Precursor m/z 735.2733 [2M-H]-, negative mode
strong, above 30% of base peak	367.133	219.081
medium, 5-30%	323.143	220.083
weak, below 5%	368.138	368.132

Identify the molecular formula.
C17H24N2O5S
Proposed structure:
Cc1cc(C(=O)O)cc(S(=O)(=O)NCC2(N3CCOCC3)CC2)c1C
What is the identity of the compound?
3,4-dimethyl-5-({[1-(morpholin-4-yl)cyclopropyl]methyl}sulfamoyl)benzoic acid
Instrument:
Bruker timsTOF Pro 2
Collision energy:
60 eV
Collision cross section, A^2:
260.5
